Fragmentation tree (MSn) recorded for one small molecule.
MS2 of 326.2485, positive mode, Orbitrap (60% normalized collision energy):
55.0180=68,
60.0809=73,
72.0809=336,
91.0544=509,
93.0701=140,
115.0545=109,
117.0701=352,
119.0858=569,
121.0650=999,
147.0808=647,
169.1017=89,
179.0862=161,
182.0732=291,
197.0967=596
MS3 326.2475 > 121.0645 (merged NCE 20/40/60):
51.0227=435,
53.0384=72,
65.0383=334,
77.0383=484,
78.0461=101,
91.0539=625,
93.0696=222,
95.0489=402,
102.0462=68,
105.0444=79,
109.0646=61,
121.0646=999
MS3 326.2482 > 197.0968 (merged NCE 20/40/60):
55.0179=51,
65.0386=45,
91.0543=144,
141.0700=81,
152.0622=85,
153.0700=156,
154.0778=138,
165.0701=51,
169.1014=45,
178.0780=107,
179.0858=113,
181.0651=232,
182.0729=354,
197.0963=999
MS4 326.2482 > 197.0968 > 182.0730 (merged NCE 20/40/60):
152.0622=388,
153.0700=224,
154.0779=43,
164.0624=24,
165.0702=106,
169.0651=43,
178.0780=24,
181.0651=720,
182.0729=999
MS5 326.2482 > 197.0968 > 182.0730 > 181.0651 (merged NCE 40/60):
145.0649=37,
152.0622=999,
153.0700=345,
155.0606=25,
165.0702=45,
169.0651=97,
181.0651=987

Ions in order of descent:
C22H32NO+ -(C14H23N)-> C8H9O+
C22H32NO+ -(C8H19N)-> C14H13O+ -(CH3)-> C13H10O+ -(H)-> C13H9O+
adduct	[M+H]+
formula	C22H31NO
smiles	C(CN(C(C)C)C(C)C)C(c1ccccc1)c1cc(C)ccc1O
name	tolterodine
